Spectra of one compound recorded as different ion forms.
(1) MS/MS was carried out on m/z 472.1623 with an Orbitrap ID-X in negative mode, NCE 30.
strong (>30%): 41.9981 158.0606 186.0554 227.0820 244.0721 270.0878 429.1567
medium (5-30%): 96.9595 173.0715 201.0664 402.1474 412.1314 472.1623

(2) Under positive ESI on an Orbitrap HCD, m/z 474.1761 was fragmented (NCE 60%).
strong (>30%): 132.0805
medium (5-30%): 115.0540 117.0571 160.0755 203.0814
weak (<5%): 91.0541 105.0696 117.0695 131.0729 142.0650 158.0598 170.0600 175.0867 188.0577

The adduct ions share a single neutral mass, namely 473.1696 from 472.1623 as [M-H]-; 473.1688 from 474.1761 as [M+H]+.
{"formula": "C25H23N5O5", "fragments": "from the [M-H]- precursor, 429.1567 C24H21N4O4-; 270.0878 C14H12N3O3-; 244.0721 C12H10N3O3-; 186.0554 C11H8NO2-; 158.0606 C10H8NO-", "smiles": "c1(C)oc(C)cc1-c1cc(C(=O)NCc2cccc(C3(C)NC(=O)NC3=O)c2)c2c(C)noc2n1"}
